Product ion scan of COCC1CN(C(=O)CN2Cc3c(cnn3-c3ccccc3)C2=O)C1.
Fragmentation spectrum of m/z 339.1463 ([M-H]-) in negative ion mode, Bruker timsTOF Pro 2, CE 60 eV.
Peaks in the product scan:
141.046 1.000 = C9H5N2-, 154.055 0.079 = C10H6N2-, 181.042 0.066 = C11H5N2O-, 210.067 0.063 = C12H8N3O-
Ion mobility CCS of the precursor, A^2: 185.2
